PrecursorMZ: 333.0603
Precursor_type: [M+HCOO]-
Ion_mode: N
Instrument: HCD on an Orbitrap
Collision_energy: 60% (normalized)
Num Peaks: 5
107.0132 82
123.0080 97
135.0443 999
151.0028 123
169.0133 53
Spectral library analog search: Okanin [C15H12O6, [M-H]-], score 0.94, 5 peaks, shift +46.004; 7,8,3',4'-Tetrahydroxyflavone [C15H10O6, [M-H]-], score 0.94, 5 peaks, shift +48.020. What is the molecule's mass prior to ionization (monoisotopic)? 288.0634. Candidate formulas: C13H14F2O3S (-3.7 ppm), C9H5FN10O (-3.8 ppm), C15H12O6 (-4.5 ppm); 28 CHNOPSFCl formulas within 5 ppm. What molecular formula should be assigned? C15H12O6. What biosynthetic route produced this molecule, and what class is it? Shikimates and Phenylpropanoids > Flavonoids. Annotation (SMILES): O=C1CC(c2ccc(O)c(O)c2)Oc2c1ccc(O)c2O. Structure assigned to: Isookanin. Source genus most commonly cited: Acacia.
